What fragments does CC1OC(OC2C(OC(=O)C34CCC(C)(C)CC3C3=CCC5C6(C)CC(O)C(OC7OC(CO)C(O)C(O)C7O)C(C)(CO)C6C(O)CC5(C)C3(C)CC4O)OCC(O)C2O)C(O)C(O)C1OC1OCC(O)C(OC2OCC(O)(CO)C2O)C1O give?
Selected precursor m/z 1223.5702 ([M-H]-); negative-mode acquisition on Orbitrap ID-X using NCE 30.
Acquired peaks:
- +++ [over 30%]: 131.0347 [C5H7O4-] 225.1125 469.1545 [C18H29O14-]
- ++ [5 to 30%]: 113.0241 [C5H5O3-] 149.0444 [C5H9O5-]
